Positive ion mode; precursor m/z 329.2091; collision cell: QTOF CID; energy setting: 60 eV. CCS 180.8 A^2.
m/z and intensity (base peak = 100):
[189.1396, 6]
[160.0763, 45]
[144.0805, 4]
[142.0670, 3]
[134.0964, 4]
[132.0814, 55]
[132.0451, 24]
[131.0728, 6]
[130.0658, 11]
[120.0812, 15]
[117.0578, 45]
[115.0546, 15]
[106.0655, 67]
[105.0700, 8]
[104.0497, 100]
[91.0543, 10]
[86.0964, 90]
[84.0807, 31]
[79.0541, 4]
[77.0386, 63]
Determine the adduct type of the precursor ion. [M+H]+
Give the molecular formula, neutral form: C17H24N6O
Substructures: lactam, tertiary amine, benzene ring
What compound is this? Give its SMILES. CCCn1nnnc1CN(CC)C1CCN(c2ccccc2)C1=O
Molecule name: 3-{ethyl[(1-propyl-1H-1,2,3,4-tetrazol-5-yl)methyl]amino}-1-phenylpyrrolidin-2-one
